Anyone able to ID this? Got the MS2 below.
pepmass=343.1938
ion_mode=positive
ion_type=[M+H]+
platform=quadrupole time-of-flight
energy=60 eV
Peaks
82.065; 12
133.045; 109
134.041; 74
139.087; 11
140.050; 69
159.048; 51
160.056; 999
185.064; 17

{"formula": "C19H23FN4O", "smiles": "CN1CCN(C2CCN(Cc3ccc(F)c4cccnc34)CC2)C1=O"}
